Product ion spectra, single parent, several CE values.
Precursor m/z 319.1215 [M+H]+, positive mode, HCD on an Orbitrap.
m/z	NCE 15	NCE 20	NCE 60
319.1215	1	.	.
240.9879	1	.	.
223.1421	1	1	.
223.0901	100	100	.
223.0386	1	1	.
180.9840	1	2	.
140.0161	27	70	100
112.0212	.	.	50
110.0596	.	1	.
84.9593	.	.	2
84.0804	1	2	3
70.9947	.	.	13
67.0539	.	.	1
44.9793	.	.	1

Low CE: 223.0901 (C11H15N2OS+) most intense. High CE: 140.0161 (C6H6NOS+) most intense.
Formula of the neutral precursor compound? C15H18N4O2S. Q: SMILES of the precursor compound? O(c1cccnn1)C1CCCN(C(=O)c2sc(C)nc2C)C1.
